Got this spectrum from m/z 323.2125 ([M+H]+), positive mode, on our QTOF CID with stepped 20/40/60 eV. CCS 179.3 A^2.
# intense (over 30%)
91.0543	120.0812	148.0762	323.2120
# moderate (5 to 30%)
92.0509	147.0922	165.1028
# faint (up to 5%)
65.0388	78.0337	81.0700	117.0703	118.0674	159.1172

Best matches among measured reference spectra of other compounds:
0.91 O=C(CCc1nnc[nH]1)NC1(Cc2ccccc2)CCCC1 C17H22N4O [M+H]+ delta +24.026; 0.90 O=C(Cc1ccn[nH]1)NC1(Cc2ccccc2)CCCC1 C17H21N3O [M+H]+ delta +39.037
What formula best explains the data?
C21H26N2O
Label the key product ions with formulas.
165.1028 C9H13N2O+; 148.0762 C9H10NO+; 120.0812 C8H10N+; 92.0509 C6H6N+; 91.0543 C7H7+
Q: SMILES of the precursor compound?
O=C(CCCc1ccccn1)NC1(Cc2ccccc2)CCCC1
